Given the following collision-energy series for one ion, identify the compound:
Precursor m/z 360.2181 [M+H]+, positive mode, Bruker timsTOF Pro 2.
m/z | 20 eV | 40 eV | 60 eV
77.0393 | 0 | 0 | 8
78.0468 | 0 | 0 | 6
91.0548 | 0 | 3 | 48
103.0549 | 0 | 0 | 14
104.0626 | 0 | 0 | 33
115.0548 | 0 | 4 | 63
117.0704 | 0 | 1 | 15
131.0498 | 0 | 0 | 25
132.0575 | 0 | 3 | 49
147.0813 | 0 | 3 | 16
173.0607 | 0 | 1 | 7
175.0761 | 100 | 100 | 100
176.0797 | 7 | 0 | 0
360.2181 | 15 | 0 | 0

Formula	C21H29NO4
Smiles	C(C)OC1CC(NC(=O)c2ccc(OC)c(C3CC3)c2)C12CCOCC2
